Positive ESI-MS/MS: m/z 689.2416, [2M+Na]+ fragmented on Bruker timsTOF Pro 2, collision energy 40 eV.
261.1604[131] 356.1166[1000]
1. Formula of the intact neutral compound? C15H19N5O2S
